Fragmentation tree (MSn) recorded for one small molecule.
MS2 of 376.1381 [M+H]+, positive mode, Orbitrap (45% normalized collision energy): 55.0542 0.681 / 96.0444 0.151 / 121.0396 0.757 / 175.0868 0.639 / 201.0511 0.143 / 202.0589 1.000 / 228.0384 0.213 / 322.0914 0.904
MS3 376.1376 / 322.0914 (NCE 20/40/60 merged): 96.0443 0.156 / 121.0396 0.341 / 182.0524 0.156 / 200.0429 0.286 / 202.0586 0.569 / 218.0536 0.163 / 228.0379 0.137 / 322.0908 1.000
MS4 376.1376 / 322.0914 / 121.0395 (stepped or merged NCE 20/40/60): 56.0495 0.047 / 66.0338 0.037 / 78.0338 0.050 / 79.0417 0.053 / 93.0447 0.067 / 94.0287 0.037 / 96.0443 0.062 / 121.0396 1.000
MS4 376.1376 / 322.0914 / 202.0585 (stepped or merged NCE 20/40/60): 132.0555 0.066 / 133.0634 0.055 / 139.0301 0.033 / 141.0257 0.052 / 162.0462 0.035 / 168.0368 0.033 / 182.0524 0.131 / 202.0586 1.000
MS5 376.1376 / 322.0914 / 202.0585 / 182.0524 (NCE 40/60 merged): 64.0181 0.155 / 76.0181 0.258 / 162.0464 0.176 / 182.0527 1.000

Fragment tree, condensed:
C18H17F3N5O+, minus C4H6 gives C14H11F3N5O+, minus C8H6F3N3 gives C6H5N2O+
C18H17F3N5O+, minus C4H6 gives C14H11F3N5O+, minus C6H4N2O gives C8H7F3N3+, minus FH gives C8H6F2N3+
Formula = C18H16F3N5O
Smiles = Cn1c(C(F)(F)F)nc2cncc(C(=O)N(CC3CC3)c3cccnc3)c21
